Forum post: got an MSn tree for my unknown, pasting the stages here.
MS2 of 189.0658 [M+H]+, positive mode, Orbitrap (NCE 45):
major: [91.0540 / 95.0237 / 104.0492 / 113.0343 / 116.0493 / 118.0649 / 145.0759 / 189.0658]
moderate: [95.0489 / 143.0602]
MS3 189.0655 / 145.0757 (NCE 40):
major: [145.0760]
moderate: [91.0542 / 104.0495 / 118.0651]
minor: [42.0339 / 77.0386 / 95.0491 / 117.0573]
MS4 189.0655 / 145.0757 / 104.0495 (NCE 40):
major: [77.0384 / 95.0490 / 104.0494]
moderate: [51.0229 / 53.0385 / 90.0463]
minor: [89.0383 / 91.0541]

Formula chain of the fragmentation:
C10H9N2O2+, minus CO2 gives C9H9N2+, minus C2H3N gives C7H6N+
Question: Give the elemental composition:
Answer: C10H8N2O2
Question: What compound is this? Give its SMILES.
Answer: O=C(O)c1cncn1-c1ccccc1
